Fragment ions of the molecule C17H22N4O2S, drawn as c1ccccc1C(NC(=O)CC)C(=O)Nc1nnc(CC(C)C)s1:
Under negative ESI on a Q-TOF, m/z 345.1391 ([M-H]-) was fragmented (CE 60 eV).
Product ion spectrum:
peak_mz: [72.9863,77.0391,97.0395,102.0349,113.0055,131.0391,131.0613,131.0660,144.0798,144.0833,156.0573,160.0767,162.0940,174.0672,188.0696,188.0742]
relInt: [64,16,3,22,4,5,29,8,4,3,7,16,13,100,18,19]
annotation: [null,"C6H5-","C4H5N2O-","C7H4N-",null,null,"C8H7N2-",null,null,"C10H10N-",null,"C10H10NO-","C10H12NO-",null,null,null]
